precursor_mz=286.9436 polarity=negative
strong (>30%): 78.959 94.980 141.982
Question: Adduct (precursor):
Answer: [M-H]-
Question: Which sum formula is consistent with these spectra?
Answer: C12H7Cl3O2
Question: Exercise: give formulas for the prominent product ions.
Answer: 141.982 C6H3ClO2-
Question: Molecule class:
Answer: Diphenylethers
Question: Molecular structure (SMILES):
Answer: Oc1cc(Cl)ccc1Oc1ccc(Cl)cc1Cl
Question: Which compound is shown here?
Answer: triclosan
Question: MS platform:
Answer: Orbitrap ID-X
Question: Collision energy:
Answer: NCE 60%
